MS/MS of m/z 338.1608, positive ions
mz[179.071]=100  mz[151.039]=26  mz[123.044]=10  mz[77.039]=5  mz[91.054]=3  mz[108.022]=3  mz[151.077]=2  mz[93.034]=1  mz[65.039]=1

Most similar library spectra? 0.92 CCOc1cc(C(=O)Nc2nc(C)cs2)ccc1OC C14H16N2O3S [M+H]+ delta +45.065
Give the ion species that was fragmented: [M+H]+
Assigned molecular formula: C17H23NO6
Tentative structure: CCOc1cc(C(=O)N(CC(=O)O)C2CCOCC2)ccc1OC
Instrument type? Bruker timsTOF Pro 2
Which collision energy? 20/40/60 eV combined
CCS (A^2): 180.7
